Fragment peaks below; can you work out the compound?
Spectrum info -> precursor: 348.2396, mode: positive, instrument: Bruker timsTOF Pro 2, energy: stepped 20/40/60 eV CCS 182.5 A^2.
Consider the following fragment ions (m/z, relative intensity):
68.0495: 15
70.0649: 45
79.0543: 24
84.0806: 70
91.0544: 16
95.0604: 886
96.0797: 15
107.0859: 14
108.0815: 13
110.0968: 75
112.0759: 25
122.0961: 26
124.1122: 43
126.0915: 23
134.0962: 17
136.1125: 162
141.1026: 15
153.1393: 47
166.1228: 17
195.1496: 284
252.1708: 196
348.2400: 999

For [M+H]+ the neutral molecule weighs 348.2396 - 1.0073 = 347.2323.
10 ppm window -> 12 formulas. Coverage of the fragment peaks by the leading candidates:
C18H29N5O2 +0.6 ppm, 99%
C15H30FN5O3 -2.7 ppm, 88%
C13H30ClN9 +3.0 ppm, 95%
C16H28F3N5 +7.6 ppm, 96%
C18H29N5O2 is favoured by the fragmentation data (+0.6 ppm; RDBE 7).
With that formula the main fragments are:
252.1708 C13H22N3O2+, loss of C5H8N2
195.1496 C11H19N2O+, loss of C7H11N3O
153.1393 C9H17N2+, loss of C9H13N3O2
136.1125 C9H14N+, loss of C9H16N4O2
124.1122 C8H14N+, loss of C10H16N4O2
110.0968 C7H12N+, loss of C11H18N4O2
95.0604 C5H7N2+, loss of C13H23N3O2
84.0806 C5H10N+, loss of C13H20N4O2
70.0649 C4H8N+, loss of C14H22N4O2; pyrrolinium (proline/pyrrolidine immonium)
Substructure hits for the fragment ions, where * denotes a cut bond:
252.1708 *N(C)C(=O)CN1CCCC1C1CCCN1C(C)=O
195.1496 *CN1CCCC1C1CCCN1C(C)=O
153.1393 *CN1CCCC1C1CCCN1*
95.0604 *Cc1cnn(C)c1
The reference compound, CC(=O)N1CCCC1C1CCCN1CC(=O)N(C)Cc1cnn(C)c1, has the formula C18H29N5O2.
Mirror-image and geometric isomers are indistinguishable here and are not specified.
